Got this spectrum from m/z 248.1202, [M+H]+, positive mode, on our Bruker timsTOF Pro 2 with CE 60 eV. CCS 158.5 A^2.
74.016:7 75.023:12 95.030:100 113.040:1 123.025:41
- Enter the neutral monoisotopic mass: 247.1121
- Formulas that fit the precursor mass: C15H18ClN (+0.6 ppm), C10H15F2N3O2 (-1.3 ppm), C13H14FN3O (+3.4 ppm), C7H16F3N3O3 (-5.9 ppm), C16H13N3 (+8.0 ppm); 11 CHNOPSFCl formulas within 10 ppm
- Candidate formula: C13H14FN3O
- Fragmentation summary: 123.025 C7H4FO+; 95.030 C6H4F+; 75.023 C6H3+
- What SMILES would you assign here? O=C(NCCCn1ccnc1)c1cccc(F)c1
